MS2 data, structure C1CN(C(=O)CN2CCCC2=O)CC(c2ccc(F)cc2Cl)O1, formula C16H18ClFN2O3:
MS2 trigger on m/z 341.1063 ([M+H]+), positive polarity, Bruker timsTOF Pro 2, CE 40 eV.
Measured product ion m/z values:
- major (above 30% of base peak): 98.061 [C5H8NO+]
- moderate (5-30%): 70.066 [C4H8N+], 126.056
